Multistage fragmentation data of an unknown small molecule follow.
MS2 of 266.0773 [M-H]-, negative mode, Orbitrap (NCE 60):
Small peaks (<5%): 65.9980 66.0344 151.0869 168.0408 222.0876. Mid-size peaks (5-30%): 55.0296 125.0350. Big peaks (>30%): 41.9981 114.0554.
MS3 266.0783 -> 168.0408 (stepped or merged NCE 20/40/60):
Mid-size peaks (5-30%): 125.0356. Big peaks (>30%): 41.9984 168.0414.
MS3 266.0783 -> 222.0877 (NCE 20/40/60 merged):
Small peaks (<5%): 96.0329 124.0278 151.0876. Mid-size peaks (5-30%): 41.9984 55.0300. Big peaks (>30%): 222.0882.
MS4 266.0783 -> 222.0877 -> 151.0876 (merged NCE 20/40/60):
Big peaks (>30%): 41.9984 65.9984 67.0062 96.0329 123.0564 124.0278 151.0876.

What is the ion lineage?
C11H12N3O5- -(C5H6O2)-> C6H6N3O3-
C11H12N3O5- -(CO2)-> C10H12N3O3-
Neutral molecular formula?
C11H13N3O5
Structural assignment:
Cn1c(=O)[nH]cc(C(=O)N2CCCC2C(=O)O)c1=O
